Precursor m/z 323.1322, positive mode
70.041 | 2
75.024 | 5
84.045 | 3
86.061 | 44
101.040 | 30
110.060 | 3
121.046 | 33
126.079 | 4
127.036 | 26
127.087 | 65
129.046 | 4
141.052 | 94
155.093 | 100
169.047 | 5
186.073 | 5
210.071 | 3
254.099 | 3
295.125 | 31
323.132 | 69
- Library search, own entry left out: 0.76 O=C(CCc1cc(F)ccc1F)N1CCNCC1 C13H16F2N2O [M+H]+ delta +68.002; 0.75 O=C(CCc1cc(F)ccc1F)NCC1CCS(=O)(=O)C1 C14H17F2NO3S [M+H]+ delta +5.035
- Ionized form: [M+H]+
- Formula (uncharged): C15H16F2N4O2
- Product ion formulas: 186.073 C9H10F2NO+; 169.047 C9H7F2O+; 141.052 C8H7F2+; 127.036 C7H5F2+; 86.061 C4H8NO+
- Structure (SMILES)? O=C(CCc1cc(F)ccc1F)NC1COCC1n1ccnn1
- MS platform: Bruker timsTOF Pro 2
- CE: stepped 20/40/60 eV
- CCS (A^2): 163.4
